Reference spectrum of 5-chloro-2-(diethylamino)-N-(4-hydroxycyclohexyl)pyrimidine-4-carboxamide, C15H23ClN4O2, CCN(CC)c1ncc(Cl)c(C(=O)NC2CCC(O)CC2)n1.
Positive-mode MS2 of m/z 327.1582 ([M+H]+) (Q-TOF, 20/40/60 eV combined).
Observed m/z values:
# Mass	I	assignment
79.055	3	C6H7+
81.071	6	C6H9+
100.991	9
128.002	42	C4H3ClN3+
156.033	13	C6H7ClN3+
184.065	63	C8H11ClN3+
211.075	4
212.059	2	C9H11ClN3O+
229.086	35	C9H14ClN4O+
327.159	100	C15H24ClN4O2+
CCS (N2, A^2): 181.1
